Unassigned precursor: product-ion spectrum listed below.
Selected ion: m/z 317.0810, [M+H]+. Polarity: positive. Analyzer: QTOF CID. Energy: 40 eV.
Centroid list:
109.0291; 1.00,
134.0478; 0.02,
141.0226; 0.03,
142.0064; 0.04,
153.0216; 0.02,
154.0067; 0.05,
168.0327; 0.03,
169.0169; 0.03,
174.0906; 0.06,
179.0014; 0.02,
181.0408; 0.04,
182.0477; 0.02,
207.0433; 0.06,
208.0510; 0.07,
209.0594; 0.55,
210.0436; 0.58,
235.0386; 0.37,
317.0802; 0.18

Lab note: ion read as [M+H]+, so M = 317.0810 - 1.0073 = 316.0737 Da.
Elemental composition C15H13ClN4O2 (+3.2 ppm, RDBE 11), picked from 74 formulas within 10 ppm.
My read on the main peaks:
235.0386 C10H8ClN4O+, loss of C5H6O
207.0433 C9H8ClN4+, loss of C6H6O2
174.0906 C11H12NO+, loss of C4H2ClN3O
154.0067 C7H5ClNO+, loss of C8H9N3O
109.0291 C6H5O2+, loss of C9H9ClN4
Output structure Cc1occc1C(=O)Nc1ccc(-c2n[nH]c(C)n2)c(Cl)c1, formula C15H13ClN4O2.
